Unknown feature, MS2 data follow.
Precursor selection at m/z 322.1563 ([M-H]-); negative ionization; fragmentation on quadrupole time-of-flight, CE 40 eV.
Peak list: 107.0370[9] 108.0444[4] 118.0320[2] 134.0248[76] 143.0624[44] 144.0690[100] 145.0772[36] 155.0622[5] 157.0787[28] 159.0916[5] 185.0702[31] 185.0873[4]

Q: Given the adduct [M-H]-, what is the neutral mass? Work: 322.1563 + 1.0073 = 323.1636 Da.
At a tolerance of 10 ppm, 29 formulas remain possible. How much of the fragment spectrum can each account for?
C19H21N3O2 +0.6 ppm, 98%
C12H21N9S -1.5 ppm, 100%
C16H22FN3O3 -2.9 ppm, 100%
C16H25N3O2S -9.8 ppm, 100%
Product-ion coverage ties C19H21N3O2 with C12H21N9S; formula assigned as C19H21N3O2 (+0.6 ppm, RDBE 11).
Reading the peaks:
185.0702 C11H9N2O-, loss of C8H11NO
159.0916 C10H11N2-, loss of C9H9NO2
157.0787 C10H9N2-, loss of C9H11NO2
155.0622 C10H7N2-, loss of C9H13NO2
145.0772 C9H9N2-, loss of C10H11NO2
144.0690 C9H8N2-, loss of C10H12NO2
143.0624 C9H7N2-, loss of C10H13NO2
134.0248 C7H4NO2-, loss of C12H16N2
107.0370 C6H5NO-, loss of C13H15N2O
Assign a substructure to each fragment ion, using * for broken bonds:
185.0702 *C(=O)Cn1c(CC)nc2ccccc21
159.0916 *Cn1c(CC)nc2ccccc21
157.0787 *Cn1c(CC)nc2ccccc21
145.0772 *n1c(CC)nc2ccccc21
Best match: CCOc1ccccc1NC(=O)Cn1c(CC)nc2ccccc21 [C19H21N3O2]
